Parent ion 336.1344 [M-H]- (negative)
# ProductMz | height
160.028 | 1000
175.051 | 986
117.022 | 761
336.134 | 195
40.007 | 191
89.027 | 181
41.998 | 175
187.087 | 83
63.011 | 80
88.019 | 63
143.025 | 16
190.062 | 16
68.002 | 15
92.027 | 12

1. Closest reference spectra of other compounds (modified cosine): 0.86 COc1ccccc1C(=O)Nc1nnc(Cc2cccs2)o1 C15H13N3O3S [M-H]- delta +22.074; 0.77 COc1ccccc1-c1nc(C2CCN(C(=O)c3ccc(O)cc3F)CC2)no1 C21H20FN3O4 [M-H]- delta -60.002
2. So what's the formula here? C19H19N3O3
3. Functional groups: amide, methoxy, benzene ring
4. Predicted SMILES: COc1ccc(C(=O)Nc2nnc(Cc3ccc(C)cc3C)o2)cc1
5. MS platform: Orbitrap ID-X, MSn scans merged into one pseudo-MS2
6. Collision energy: stepped or merged NCE 20/30/40/60
